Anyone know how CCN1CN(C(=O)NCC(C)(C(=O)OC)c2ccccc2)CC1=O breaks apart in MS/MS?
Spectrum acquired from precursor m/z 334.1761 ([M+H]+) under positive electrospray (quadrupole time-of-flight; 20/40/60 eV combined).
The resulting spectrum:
115.0871;80|141.0666;13|189.1032;10|217.0977;38|274.1555;100|277.1193;22|302.1504;43|334.1770;9
Ion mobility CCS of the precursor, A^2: 180.5
